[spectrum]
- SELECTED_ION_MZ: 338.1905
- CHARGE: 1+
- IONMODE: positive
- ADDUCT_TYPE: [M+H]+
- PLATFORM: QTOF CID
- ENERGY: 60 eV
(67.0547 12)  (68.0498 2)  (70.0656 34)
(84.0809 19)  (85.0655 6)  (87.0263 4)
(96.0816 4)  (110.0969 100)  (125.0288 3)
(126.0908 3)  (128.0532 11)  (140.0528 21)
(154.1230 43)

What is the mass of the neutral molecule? 337.1824. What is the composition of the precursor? C17H28N3O2S+. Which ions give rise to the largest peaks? 154.1230 C9H16NO+; 140.0528 C7H10NS+; 128.0532 C6H10NS+; 110.0969 C7H12N+; 85.0655 C5H9O+; 84.0809 C5H10N+; 70.0656 C4H8N+; 67.0547 C5H7+. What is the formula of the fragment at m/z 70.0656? C4H8N+. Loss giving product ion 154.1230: C8H12N2OS. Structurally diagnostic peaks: 70.0656 = pyrrolinium (proline/pyrrolidine immonium). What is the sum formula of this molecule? C17H27N3O2S. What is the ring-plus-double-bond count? 6. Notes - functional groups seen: amide, tertiary amine, pyrrolidine, thiazole. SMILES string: CCc1cnc(CCNC(=O)C2CCCN2C2CCOCC2)s1.
